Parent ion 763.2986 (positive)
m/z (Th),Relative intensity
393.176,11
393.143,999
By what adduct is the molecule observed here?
[2M+Na]+
Determine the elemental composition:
C20H22N2O5
Precursor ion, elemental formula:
C40H44N4NaO10+
Exercise: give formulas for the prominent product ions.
393.143 C20H22N2NaO5+
MS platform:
Bruker timsTOF Pro 2
Which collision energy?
20 eV
CCS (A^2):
273.3
